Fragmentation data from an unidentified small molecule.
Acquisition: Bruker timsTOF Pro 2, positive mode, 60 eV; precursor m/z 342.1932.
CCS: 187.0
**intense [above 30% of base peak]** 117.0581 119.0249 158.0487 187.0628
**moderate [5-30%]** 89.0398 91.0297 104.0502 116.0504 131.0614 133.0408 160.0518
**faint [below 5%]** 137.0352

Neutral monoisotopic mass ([M+H]+): 342.1932 - 1.0073 = 341.1859 Da
32 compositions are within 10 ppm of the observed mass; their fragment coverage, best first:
C18H23N5O2 +2.2 ppm, 99%
C16H28N3O3P -2.7 ppm, 65%
C15H24FN5O3 -1.2 ppm, 64%
C15H27N5O2S -7.7 ppm, 55%
C18H31NOS2 +3.6 ppm, 50%
Note: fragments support C18H23N5O2 best. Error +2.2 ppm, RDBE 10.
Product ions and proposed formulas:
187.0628 C9H7N4O+, loss of C9H17NO
160.0518 C8H6N3O+, loss of C10H18N2O
133.0408 C7H5N2O+, loss of C11H19N3O
119.0249 C6H3N2O+, loss of C12H21N3O
117.0581 C8H7N+, loss of C10H17N4O2
104.0502 C7H6N+, loss of C11H18N4O2
91.0297 C5H3N2+, loss of C13H21N3O2
It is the C18H23N5O2 compound drawn as O=C(Nc1ccc(-n2cccn2)nc1)N1CCCC2(CCOCC2)C1.
